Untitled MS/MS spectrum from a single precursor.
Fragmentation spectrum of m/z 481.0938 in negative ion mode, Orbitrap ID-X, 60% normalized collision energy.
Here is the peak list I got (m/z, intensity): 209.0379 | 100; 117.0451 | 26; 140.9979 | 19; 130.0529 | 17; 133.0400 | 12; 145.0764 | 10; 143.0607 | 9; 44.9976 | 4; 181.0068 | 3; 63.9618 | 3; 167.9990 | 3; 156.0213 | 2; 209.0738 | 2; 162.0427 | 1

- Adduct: [M+HCOO]-
- Which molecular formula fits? C19H21ClN4O4S
- List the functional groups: methoxy, aniline nitrogen, sulfonamide, urea, benzene ring, aryl chloride
- Molecular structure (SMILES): COc1ccc(Cl)cc1NC(=O)NCCN1c2ccccc2N(C2CC2)S1(=O)=O
